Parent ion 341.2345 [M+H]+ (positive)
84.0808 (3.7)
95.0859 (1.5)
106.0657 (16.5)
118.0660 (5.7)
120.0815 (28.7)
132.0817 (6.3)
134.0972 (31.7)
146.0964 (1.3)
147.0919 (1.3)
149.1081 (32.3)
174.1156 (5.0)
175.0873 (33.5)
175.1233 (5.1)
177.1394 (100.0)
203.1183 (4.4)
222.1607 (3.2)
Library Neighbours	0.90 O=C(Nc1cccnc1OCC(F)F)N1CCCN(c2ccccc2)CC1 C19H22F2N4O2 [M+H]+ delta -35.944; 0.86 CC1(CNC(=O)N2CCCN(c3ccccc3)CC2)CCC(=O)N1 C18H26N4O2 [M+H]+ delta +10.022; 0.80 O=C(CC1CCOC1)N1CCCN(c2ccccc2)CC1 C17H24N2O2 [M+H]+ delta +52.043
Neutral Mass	340.2263
Formula	C20H28N4O
Fragments	177.1394 C11H17N2+; 175.0873 C10H11N2O+; 149.1081 C9H13N2+; 134.0972 C9H12N+; 132.0817 C9H10N+; 120.0815 C8H10N+; 118.0660 C8H8N+; 106.0657 C7H8N+
Smiles	N#CC1CCC(CNC(=O)N2CCCN(c3ccccc3)CC2)CC1
Instrument	Bruker timsTOF Pro 2
Collision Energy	40 eV
Ccs	183.9
